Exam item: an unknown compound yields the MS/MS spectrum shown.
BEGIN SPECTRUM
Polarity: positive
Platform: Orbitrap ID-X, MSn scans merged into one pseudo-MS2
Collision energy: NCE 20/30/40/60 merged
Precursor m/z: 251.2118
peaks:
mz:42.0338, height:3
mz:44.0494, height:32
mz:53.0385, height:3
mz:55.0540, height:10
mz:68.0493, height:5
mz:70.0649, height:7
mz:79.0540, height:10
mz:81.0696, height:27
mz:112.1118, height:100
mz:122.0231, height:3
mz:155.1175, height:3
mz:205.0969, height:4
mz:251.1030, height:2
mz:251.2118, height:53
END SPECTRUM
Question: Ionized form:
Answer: [M+H-H2O]+
Question: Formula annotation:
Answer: C15H28N2O2
Question: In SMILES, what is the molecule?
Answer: OC1(CN(C)C(=O)NC2CCCCCC2)CCCC1
